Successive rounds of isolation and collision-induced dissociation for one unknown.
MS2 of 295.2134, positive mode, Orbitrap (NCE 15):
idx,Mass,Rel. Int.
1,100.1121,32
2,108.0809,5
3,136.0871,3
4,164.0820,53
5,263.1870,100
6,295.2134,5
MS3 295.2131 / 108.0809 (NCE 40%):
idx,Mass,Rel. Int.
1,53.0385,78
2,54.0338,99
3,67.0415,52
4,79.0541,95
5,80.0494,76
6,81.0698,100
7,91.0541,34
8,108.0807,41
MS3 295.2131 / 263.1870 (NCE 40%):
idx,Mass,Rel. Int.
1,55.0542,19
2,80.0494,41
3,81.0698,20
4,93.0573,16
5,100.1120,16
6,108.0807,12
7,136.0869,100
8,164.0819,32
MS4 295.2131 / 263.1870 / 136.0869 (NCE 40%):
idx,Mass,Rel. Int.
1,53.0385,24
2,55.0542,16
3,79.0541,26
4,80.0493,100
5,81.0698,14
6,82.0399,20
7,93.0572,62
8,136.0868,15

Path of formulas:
C15H27N4O2+, minus C8H17N3O2 gives C7H10N+
C15H27N4O2+, minus CH4O gives C14H23N4O+, minus C7H13NO gives C7H10N3+
adduct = [M+H]+
formula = C15H26N4O2
smiles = CCC(CC)(CNC(=O)C1(Cc2cn[nH]n2)CCC1)OC
name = N-(2-ethyl-2-methoxybutyl)-1-[(1H-1,2,3-triazol-5-yl)methyl]cyclobutane-1-carboxamide
